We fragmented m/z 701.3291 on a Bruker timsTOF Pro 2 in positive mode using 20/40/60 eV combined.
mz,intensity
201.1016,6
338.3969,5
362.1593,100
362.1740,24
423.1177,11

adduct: [2M+Na]+
neutral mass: 339.1695
precursor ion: C36H42N10NaO4+
fragments: 362.1593 C18H21N5NaO2+
formula: C18H21N5O2
rdbe: 11
groups: phenol, aniline nitrogen, urea, benzene ring, piperazine, pyrimidine
smiles: O=C(Nc1cnc(C2CC2)nc1)N1CCN(c2ccc(O)cc2)CC1
